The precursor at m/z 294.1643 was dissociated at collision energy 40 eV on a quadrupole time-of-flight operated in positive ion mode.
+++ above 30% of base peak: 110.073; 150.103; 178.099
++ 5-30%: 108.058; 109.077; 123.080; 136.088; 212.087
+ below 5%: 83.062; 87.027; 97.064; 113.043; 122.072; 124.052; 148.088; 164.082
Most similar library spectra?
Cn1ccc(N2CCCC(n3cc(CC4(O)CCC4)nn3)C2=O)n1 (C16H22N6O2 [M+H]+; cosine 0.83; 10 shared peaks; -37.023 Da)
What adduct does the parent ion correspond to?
[M+H]+
Neutral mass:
293.1562
Proposed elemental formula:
C15H23N3OS
Q: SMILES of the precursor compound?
Cn1cc(N2CCCC(SCCC3CCC3)C2=O)cn1
